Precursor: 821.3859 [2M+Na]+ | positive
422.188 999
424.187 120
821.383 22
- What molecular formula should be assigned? C22H29N3O2S
- Which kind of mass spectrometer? Bruker timsTOF Pro 2
- Collision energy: 20/40/60 eV combined
- Collision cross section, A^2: 276.6
